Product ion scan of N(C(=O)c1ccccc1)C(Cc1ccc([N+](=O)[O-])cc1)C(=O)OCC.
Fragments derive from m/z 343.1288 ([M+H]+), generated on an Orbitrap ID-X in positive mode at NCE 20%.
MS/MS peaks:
105.0331	100 <C7H5O+>
265.1210	41
269.0921	3 <C15H13N2O3+>
